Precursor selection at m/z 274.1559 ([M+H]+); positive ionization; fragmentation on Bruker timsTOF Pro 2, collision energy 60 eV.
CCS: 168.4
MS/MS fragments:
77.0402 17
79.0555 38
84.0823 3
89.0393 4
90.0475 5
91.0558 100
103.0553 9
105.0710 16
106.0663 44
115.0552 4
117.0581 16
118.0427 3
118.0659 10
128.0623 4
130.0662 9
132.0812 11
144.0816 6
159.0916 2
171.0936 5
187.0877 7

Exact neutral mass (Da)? 273.1477
Formula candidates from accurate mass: C13H24NO3P (-2.8 ppm), C15H19N3O2 (+3.3 ppm), C9H21F2N3O4 (-5.1 ppm); 14 CHNOPSFCl formulas within 10 ppm
Which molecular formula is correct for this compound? C15H19N3O2
Please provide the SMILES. NC(C(=O)N1CCN(C2CC2)C(=O)C1)c1ccccc1
What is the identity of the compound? 4-(2-amino-2-phenylacetyl)-1-cyclopropylpiperazin-2-one
